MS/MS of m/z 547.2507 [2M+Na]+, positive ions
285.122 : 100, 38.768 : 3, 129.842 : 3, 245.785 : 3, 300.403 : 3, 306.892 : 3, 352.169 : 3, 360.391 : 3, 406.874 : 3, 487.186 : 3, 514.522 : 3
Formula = C14H18N2O3
Rdbe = 7
Instrument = Bruker timsTOF Pro 2
Collision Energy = 40 eV
Ccs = 218.9
